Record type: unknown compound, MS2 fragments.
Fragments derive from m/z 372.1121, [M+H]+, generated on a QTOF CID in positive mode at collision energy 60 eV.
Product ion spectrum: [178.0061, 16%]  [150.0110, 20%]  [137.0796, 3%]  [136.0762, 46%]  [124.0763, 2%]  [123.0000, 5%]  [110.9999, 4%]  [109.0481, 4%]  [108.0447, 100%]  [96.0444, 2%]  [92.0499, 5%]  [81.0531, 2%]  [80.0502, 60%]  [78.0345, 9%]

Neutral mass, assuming [M+H]+: 372.1121 - 1.0073 = 371.1048 Da.
Taking C19H18ClN3O3 from the 113 candidates at 10 ppm (+3.1 ppm error, RDBE 12).
Working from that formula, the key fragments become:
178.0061 C9H5ClNO+, loss of C10H14N2O2
150.0110 C8H5ClN+, loss of C11H14N2O3
136.0762 C8H10NO+, loss of C11H9ClN2O2
108.0447 C6H6NO+, loss of C13H13ClN2O2
92.0499 C6H6N+, loss of C13H13ClN2O3
80.0502 C5H6N+, loss of C14H13ClN2O3
78.0345 C5H4N+, loss of C14H15ClN2O3
Product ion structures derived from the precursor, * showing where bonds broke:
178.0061 *c1onc(-c2ccccc2Cl)c1*
136.0762 *Cc1cccn(CC)c1=O
Pretty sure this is 3-(2-chlorophenyl)-N-[(1-ethyl-2-oxo-1,2-dihydropyridin-3-yl)methyl]-5-methyl-1,2-oxazole-4-carboxamide, C19H18ClN3O3, SMILES CCn1cccc(CNC(=O)c2c(-c3ccccc3Cl)noc2C)c1=O.
